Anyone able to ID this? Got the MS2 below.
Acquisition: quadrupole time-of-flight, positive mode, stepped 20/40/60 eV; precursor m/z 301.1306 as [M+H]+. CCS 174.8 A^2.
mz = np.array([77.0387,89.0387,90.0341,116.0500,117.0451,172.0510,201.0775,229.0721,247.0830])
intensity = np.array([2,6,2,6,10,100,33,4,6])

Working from [M+H]+: M = 301.1306 - 1.0073 = 300.1233 Da.
With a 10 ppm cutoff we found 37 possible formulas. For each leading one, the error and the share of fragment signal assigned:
C13H21N2O4P -1.9 ppm, 100%
C15H16N4O3 +3.6 ppm, 100%
C13H13FN8 -4.7 ppm, 97%
C15H16F4N2 -5.5 ppm, 94%
While C15H16N4O3 and C13H21N2O4P explain an equal share of the peaks, the assignment goes to C15H16N4O3 (+3.6 ppm, RDBE 10).
Product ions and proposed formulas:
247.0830 C11H11N4O3+, loss of C4H6
229.0721 C11H9N4O2+, loss of C4H8O
201.0775 C10H9N4O+, loss of C5H8O2
172.0510 C9H6N3O+, loss of C6H11NO2
Our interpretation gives cyclopropylmethyl 2-[(2-phenyl-2H-1,2,3-triazol-4-yl)formamido]acetate (C15H16N4O3): C(NC(=O)c1cnn(-c2ccccc2)n1)C(=O)OCC1CC1
